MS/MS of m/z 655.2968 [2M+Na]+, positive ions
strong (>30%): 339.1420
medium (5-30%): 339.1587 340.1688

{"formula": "C16H20N4O3", "fragments": "339.1420 C16H20N4NaO3+", "rdbe": "9", "instrument": "Bruker timsTOF Pro 2", "collision_energy": "40 eV", "ccs": "247.4"}
